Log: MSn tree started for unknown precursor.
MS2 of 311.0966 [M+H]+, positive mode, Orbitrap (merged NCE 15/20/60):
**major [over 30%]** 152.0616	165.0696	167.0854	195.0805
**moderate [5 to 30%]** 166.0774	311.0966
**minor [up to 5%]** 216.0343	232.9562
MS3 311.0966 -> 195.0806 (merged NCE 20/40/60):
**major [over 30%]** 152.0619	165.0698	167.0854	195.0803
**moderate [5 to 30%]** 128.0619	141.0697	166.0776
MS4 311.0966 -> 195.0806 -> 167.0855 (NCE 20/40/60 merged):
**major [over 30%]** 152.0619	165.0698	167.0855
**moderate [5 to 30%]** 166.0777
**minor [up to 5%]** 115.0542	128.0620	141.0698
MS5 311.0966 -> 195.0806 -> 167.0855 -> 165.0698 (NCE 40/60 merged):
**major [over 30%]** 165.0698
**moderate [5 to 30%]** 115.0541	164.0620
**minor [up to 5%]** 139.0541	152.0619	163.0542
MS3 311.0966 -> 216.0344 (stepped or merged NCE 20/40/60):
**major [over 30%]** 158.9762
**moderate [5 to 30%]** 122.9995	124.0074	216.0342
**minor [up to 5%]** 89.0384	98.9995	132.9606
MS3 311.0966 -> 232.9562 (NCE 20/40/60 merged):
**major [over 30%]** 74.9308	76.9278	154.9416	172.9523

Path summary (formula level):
C16H15N4OS+ -(C2H4N4S)-> C14H11O+ -(CO)-> C13H11+ -(H2)-> C13H9+
Composition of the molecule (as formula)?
C16H14N4OS
Which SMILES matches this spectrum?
Cn1nnnc1SC(C(=O)c1ccccc1)c1ccccc1
